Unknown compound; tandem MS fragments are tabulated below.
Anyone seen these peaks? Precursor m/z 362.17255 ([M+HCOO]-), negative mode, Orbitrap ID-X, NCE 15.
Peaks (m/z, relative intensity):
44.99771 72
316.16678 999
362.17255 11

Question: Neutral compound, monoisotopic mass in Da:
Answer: 317.1739
Question: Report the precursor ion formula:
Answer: C18H24N3O5-
Question: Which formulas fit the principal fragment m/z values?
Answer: 316.16678 C17H22N3O3-
Question: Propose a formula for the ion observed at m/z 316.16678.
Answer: C17H22N3O3-
Question: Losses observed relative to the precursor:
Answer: CH2O2 (formic acid from the adduct) to 316.16678
Question: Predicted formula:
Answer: C17H23N3O3
Question: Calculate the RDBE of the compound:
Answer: 8
Question: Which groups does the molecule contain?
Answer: amide, phenol, urea, benzene ring, piperidine
Question: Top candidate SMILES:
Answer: O=C(NCc1cccc(O)c1)NC1CCN(C(=O)C2CC2)CC1
